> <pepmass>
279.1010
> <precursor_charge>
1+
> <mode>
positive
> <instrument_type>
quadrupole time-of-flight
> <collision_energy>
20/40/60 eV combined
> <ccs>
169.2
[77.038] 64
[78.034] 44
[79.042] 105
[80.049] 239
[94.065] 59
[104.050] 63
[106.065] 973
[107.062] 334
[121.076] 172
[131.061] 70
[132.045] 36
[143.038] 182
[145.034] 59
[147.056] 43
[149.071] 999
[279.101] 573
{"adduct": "[M+H]+", "formula": "C13H15ClN4O", "smiles": "C(=O)(Cn1nc(C)c(Cl)c1C)NCc1ccncc1"}
